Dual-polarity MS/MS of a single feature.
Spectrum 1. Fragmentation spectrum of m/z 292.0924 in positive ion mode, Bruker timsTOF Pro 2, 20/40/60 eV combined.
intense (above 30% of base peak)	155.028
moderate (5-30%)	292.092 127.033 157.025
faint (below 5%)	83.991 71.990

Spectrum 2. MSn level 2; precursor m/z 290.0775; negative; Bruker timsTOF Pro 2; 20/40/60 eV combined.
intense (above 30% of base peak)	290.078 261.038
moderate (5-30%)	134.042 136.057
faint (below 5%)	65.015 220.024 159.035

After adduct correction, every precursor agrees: 291.0851 from 292.0924 as [M+H]+, 291.0848 from 290.0775 as [M-H]-.
formula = C14H14FN3OS
fragments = from the [M-H]- precursor, 261.038 C12H8FN3OS-; 136.057 C8H7FN-; 134.042 C8H5FN-
smiles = CCNc1nc(C(=O)N2CCc3c(F)cccc32)cs1
